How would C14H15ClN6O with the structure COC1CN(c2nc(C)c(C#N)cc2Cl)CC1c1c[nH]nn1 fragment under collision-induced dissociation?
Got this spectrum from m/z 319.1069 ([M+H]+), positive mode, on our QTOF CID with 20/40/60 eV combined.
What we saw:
1) (319.107 | 98)
2) (287.081 | 49)
3) (274.075 | 24)
4) (259.075 | 100)
5) (242.049 | 29)
6) (233.062 | 20)
7) (232.064 | 58)
8) (230.049 | 46)
9) (218.048 | 43)
10) (217.042 | 12)
11) (216.043 | 14)
12) (197.094 | 17)
13) (192.033 | 37)
14) (180.033 | 14)
15) (151.007 | 20)
16) (112.076 | 18)
17) (93.057 | 14)
18) (92.050 | 26)
19) (82.065 | 12)
20) (80.050 | 27)
CCS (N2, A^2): 171.4
